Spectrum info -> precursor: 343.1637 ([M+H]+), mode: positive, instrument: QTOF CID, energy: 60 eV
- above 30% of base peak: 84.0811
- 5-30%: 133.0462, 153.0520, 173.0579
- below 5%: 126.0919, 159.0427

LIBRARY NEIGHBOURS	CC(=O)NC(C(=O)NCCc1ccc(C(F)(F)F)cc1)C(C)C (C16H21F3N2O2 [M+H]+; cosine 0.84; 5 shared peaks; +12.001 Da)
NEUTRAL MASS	342.1555
FORMULA	C17H21F3N2O2
FRAGMENTS	173.0579 C9H8F3+, 159.0427 C8H6F3+, 126.0919 C7H12NO+, 84.0811 C5H10N+
DIAGNOSTIC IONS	84.0811 = tetrahydropyridinium (piperidine type)
SMILES	NC(=O)CC1CCCCN1C(=O)CCc1ccc(C(F)(F)F)cc1
